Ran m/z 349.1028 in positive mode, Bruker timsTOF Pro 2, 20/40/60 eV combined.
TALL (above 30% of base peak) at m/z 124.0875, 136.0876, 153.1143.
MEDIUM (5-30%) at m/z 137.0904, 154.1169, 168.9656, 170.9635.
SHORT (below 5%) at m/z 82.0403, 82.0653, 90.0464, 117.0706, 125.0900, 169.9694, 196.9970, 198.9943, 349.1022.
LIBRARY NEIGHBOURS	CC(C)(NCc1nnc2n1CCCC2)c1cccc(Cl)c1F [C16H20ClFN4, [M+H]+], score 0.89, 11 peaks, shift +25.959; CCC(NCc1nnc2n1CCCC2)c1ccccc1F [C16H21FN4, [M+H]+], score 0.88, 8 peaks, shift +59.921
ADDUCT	[M+H]+
FORMULA	C16H21BrN4
PRECURSOR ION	C16H22BrN4+
RDBE	8
SMILES	CC(C)(NCc1nnc2n1CCCC2)c1ccccc1Br
